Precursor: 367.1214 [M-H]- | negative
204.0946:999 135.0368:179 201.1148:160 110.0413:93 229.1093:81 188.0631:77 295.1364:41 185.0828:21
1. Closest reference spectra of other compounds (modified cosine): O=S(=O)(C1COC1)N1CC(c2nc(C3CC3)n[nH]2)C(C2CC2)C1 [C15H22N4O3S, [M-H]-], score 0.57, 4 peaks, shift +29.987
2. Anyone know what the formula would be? C19H17FN4O3
3. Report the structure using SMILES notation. CC(C)c1nc(C(=O)Nc2ccccc2C(=O)O)nn1-c1cccc(F)c1
4. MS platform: Bruker timsTOF Pro 2
5. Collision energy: 40 eV
6. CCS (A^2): 196.4
